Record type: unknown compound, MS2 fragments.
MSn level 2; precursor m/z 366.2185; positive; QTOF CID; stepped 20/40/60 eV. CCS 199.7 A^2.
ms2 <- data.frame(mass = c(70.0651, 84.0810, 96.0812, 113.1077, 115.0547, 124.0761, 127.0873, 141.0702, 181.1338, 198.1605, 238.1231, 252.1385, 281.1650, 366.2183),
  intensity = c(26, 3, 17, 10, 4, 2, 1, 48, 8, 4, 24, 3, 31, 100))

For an [M+H]+ ion, the uncharged species has mass 366.2185 - 1.0073 = 365.2112 Da.
34 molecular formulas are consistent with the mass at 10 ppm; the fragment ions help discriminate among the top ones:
C13H29FN7O2P +2.2 ppm, 100%
C22H27N3O2 +2.5 ppm, 100%
C17H28ClN7 +4.8 ppm, 92%
C15H24FN9O +6.7 ppm, 100%
C18H23N9 +9.8 ppm, 78%
Result: C22H27N3O2 (+2.5 ppm, RDBE 11). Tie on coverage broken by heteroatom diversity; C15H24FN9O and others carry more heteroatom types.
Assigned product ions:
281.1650 C18H21N2O+, loss of C4H7NO
238.1231 C16H16NO+, loss of C6H12N2O
181.1338 C10H17N2O+, loss of C12H11NO
141.0702 C11H9+, loss of C11H19N3O2
113.1077 C6H13N2+, loss of C16H15NO2
96.0812 C6H10N+, loss of C16H18N2O2
70.0651 C4H8N+, loss of C18H20N2O2
The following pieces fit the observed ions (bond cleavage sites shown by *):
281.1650 *CN1CCC(NC(=O)Cc2ccc3ccccc3c2)CC1
181.1338 *C1CCN(CC(=O)NC2CC2)CC1
141.0702 *Cc1ccc2ccccc2c1
113.1077 *CN1CCC(N*)CC1
These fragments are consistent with N-cyclopropyl-2-{4-[2-(naphthalen-2-yl)acetamido]piperidin-1-yl}acetamide, C22H27N3O2 (O=C(Cc1ccc2ccccc2c1)NC1CCN(CC(=O)NC2CC2)CC1).
